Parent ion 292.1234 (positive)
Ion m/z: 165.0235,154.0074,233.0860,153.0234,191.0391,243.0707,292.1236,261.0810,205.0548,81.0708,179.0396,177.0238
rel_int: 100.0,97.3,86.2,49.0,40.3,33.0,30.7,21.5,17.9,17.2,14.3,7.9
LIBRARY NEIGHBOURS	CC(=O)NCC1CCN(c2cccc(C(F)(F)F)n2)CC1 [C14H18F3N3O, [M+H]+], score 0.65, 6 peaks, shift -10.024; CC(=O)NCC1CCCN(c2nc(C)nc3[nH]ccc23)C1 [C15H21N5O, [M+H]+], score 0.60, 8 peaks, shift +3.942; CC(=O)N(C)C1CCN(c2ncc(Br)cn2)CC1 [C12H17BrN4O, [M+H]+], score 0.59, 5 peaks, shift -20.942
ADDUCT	[M+H]+
FORMULA	C13H17N5OS
FRAGMENTS	243.0707 C12H11N4S+; 233.0860 C11H13N4S+; 191.0391 C8H7N4S+; 165.0235 C6H5N4S+; 153.0234 C5H5N4S+
SMILES	n1csc2ncnc(N3CC(C)CC(C(=O)NC)C3)c12
INSTRUMENT	Bruker timsTOF Pro 2
COLLISION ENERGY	40 eV
CCS	164.6
